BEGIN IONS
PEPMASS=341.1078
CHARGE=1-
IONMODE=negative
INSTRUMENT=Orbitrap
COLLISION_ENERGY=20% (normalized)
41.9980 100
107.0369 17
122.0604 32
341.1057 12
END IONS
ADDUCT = [M-H]-
NEUTRAL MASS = 342.1150
CANDIDATE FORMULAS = C17H18N4O2S (+0.1 ppm), C15H20FN2O4P (+1.8 ppm), C12H21F3N4S2 (-2.6 ppm), C14H24F2O3S2 (+4.6 ppm); 36 CHNOPSFCl formulas within 5 ppm
FORMULA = C17H18N4O2S
FRAGMENTS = 41.9980 CNO-
DIAGNOSTIC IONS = 41.9980 = cyanate
SMILES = C(=O)(NCC(c1cccs1)n1cccn1)Nc1ccccc1OC
